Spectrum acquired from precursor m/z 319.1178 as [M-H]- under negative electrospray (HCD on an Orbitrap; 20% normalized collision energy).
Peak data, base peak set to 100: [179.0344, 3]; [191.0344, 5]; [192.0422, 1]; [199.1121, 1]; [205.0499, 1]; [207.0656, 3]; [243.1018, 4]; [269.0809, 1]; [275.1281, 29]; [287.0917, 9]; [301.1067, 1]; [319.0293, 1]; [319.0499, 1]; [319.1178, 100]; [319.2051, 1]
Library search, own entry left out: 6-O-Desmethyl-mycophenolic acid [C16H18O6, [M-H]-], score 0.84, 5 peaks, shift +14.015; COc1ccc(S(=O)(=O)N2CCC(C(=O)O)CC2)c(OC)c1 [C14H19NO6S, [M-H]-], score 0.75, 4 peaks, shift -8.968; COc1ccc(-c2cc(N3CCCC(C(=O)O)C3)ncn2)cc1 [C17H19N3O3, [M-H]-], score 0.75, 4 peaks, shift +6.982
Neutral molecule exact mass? 320.1260
Formula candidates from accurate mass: C12H21ClN4O4 (-0.2 ppm), C8H19F3N6O2S (+2.6 ppm), C17H20O6 (-2.8 ppm); 25 CHNOPSFCl formulas within 5 ppm
Which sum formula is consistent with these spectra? C17H20O6
Give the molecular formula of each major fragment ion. 287.0917 C16H15O5-; 275.1281 C16H19O4-; 243.1018 C15H15O3-; 207.0656 C11H11O4-; 191.0344 C10H7O4-; 179.0344 C9H7O4-
Neutral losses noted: CH4O (methanol) to 287.0917, CO2 (carbon dioxide) to 275.1281
Equivalents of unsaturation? 8
Compound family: Organoheterocyclic compounds > Isocoumarans > Isobenzofuranones
Structure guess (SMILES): COc1c(C)c2c(c(O)c1CC=C(C)CCC(=O)O)C(=O)OC2
Record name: mycophenolic acid
Known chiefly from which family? Trichocomaceae
